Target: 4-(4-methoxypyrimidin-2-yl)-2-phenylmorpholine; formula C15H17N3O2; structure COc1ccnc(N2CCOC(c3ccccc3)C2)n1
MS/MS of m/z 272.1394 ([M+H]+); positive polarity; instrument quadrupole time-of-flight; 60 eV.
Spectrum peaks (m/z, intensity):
(77.039, 0.513) <C6H5+>; (83.061, 0.282) <C4H7N2+>; (91.055, 0.545) <C7H7+>; (96.056, 0.264) <C4H6N3+>;
(103.055, 0.510) <C8H7+>; (109.040, 0.622) <C5H5N2O+>; (115.055, 0.310) <C9H7+>; (117.058, 0.223) <C8H7N+>;
(118.065, 0.212) <C8H8N+>; (124.051, 0.286) <C5H6N3O+>; (127.054, 0.227) <C10H7+>; (128.055, 1.000);
(136.051, 0.478) <C6H6N3O+>; (144.076, 0.217); (150.067, 0.635) <C7H8N3O+>; (226.099, 0.218) <C13H12N3O+>
CCS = 163.7
